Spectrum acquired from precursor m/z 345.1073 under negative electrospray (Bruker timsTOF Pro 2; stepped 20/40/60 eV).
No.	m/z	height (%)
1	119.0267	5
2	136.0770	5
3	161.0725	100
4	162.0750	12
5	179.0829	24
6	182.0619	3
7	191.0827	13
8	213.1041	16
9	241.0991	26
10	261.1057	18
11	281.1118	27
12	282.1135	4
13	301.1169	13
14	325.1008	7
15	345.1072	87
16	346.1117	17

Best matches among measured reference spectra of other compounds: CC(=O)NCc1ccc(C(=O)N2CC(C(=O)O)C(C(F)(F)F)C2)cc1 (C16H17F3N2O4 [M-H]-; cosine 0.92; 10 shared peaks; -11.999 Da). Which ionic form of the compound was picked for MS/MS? [M-H]-. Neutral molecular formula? C15H17F3N2O4. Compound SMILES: CC(C)c1cc(C(=O)N2CC(C(=O)O)C(C(F)(F)F)C2)cc(O)n1.
